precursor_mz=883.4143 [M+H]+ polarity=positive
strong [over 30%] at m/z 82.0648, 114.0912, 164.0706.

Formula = C49H54N8O8
Rdbe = 27
Smiles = COCC1CC(c2ncc(-c3ccc4c(c3)COc3cc5c(ccc6[nH]c(C7CCC(C)N7C(=O)C(NC(=O)OC)C(C)C)nc65)cc3-4)[nH]2)N(C(=O)C(NC(=O)OC)c2ccccc2)C1
Name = Velpatasvir
Instrument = Orbitrap ID-X
Collision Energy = NCE 45%
